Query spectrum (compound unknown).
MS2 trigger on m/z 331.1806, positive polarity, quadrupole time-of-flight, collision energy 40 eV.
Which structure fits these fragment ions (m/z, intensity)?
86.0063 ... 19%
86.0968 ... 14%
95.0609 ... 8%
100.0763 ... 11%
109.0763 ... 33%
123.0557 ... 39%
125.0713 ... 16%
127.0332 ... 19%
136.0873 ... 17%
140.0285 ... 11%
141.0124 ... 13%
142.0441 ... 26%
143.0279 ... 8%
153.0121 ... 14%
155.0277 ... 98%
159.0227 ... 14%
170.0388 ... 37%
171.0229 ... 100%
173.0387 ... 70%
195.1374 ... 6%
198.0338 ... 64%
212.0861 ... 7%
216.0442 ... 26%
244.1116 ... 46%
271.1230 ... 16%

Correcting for [M+H]+, the parent compound comes out at 331.1806 - 1.0073 = 330.1733 Da.
36 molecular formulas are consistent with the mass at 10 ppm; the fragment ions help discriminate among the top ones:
C14H26N4O3S +2.3 ppm, 100%
C13H28ClFN2O4 +3.5 ppm, 65%
C12H28FN2O5P +4.0 ppm, 72%
Record: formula C14H26N4O3S; mass accuracy +2.3 ppm; RDBE 4; chosen by fragment support.
Reading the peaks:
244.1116 C10H18N3O2S+, loss of C4H9NO
216.0442 C7H10N3O3S+, loss of C7H17N
198.0338 C7H8N3O2S+, loss of C7H19NO
170.0388 C6H8N3OS+, loss of C8H19NO2
155.0277 C6H7N2OS+, loss of C8H20N2O2
127.0332 C5H7N2S+, loss of C9H20N2O3
109.0763 C6H9N2+, loss of C8H18N2O3S
Fragments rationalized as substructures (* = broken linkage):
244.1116 *Cn1nc(C)c(S(=O)(=O)N(CC)CC)c1C
216.0442 *NC(=O)Cn1nc(C)c(S(*)(=O)=O)c1C
109.0763 *Cn1nc(C)c(*)c1C
We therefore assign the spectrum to CCN(CC)S(=O)(=O)c1c(C)nn(CC(=O)NC(C)C)c1C, a compound of formula C14H26N4O3S.
